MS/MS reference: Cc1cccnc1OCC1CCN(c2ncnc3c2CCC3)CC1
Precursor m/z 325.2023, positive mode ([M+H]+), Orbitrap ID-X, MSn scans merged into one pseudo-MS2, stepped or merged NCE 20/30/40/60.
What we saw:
216.1495 (100, C13H18N3+), 148.0868 (56, C8H10N3+), 325.2022 (29, C19H25N4O+), 65.0385 (28, C5H5+), 188.1182 (20, C11H14N3+), 80.0494 (16, C5H6N+), 119.0603 (13, C7H7N2+), 92.0494 (10, C6H6N+), 107.0603 (9, C6H7N2+), 69.0698 (6, C5H9+), 162.1025 (6, C9H12N3+), 136.0868 (3, C7H10N3+)
